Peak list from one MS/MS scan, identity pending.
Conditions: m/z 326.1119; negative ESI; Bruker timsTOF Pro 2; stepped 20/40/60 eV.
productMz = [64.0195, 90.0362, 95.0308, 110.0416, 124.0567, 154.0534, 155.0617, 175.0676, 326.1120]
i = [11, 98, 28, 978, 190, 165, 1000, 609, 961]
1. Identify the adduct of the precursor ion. [M-H]-
2. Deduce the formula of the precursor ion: C18H14F2N3O-
3. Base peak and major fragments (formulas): 175.0676 C10H8FN2-, 155.0617 C10H7N2-, 154.0534 C10H6N2-, 124.0567 C7H7FN-, 110.0416 C6H5FN-
4. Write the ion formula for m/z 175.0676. C10H8FN2-
5. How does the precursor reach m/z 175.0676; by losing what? C8H6FNO
6. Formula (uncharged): C18H15F2N3O
7. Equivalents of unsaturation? 12
8. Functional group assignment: amide, benzene ring, pyrazole, aryl fluoride
9. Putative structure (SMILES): Cc1c(F)cccc1NC(=O)c1cnn(-c2ccccc2F)c1C
